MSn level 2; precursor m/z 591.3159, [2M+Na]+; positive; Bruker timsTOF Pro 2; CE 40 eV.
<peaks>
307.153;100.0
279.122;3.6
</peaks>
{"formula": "C16H20N4O", "precursor_ion": "C32H40N8NaO2+", "fragments": "307.153 C16H20N4NaO+; 279.122 C14H16N4NaO+", "smiles": "Cc1nc(NC(=O)Cc2ccc(C3CCC3)cc2)nn1C", "name": "2-(4-cyclobutylphenyl)-N-(1,5-dimethyl-1H-1,2,4-triazol-3-yl)acetamide"}
